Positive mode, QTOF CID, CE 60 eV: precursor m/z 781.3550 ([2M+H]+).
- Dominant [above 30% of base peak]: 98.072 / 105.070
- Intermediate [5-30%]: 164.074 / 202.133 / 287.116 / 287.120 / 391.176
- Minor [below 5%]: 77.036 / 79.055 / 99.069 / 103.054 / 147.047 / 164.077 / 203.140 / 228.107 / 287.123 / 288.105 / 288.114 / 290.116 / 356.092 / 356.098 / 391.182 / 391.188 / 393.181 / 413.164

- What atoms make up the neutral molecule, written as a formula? C19H26N4O3S
- Precursor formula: C38H53N8O6S2+
- Give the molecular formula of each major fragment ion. 287.116 C11H19N4O3S+, 202.133 C12H16N3+, 164.074 C6H14NO2S+, 105.070 C8H9+, 98.072 C4H8N3+, 79.055 C6H7+
- Functional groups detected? sulfone; urea; benzene ring; pyrazole
- 2D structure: S1(=O)(=O)CCC(CNC(=O)Nc2nn(C(C)c3ccccc3)cc2C)CC1
- Name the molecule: 1-[(1,1-dioxo-1lambda6-thian-4-yl)methyl]-3-[4-methyl-1-(1-phenylethyl)-1H-pyrazol-3-yl]urea
